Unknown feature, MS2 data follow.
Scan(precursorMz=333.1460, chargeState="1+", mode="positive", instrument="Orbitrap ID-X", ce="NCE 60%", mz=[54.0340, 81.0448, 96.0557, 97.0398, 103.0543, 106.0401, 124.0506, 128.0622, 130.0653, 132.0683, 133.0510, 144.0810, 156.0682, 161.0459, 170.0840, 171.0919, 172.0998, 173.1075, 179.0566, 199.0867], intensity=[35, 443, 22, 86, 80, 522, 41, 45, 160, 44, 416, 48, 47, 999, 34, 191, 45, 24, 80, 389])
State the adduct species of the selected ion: [M+H]+. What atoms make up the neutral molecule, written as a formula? C18H16N6O. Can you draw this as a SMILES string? Cc1cc(C)n(-c2ccc(C(=O)Nc3cn4cccnc4n3)cc2)n1.
